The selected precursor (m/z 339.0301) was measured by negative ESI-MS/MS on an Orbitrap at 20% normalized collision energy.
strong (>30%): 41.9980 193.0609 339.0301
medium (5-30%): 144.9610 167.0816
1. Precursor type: [M-H]-
2. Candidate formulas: C15H14Cl2N2O3 (-2.3 ppm), C10H10F6O6 (-2.3 ppm), C11H14FO9P (+4.2 ppm), C22H9FOS (+4.6 ppm); 68 CHNOPSFCl formulas within 5 ppm
3. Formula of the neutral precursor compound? C15H14Cl2N2O3
4. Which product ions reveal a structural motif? 41.9980 = cyanate
5. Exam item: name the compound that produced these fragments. N-{3-[(2,5-dichlorobenzoyl)amino]propyl}-2-furamide
6. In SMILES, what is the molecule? N(CCCNC(=O)c1cc(Cl)ccc1Cl)C(=O)c1ccco1
